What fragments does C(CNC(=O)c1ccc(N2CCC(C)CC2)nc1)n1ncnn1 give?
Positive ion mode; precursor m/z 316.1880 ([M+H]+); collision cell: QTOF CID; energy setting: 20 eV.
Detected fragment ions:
strong (>30%): 288.182 245.177 316.189 203.118
medium (5-30%): 189.078 246.169 100.113
weak (<5%): 244.169 260.172 261.171 232.145 191.142
Collision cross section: 182.1
